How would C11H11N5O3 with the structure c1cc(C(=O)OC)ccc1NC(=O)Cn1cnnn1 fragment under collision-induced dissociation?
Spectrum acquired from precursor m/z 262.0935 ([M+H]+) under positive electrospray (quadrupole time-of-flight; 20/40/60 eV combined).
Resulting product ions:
strong (>30%): 206.0956 202.0609 177.0663 164.0703 [C9H10NO2+] 120.0450 [C7H6NO+]
medium (5-30%): 132.0451 [C8H6NO+]
